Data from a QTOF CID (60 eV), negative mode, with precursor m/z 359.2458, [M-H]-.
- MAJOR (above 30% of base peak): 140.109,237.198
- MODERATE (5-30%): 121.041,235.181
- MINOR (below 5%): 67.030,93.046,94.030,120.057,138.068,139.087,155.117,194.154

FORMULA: C20H32N4O2
SMILES: CC1CN(C(=O)CCc2c[nH]cn2)CC1CNC(=O)CC1CCCCC1
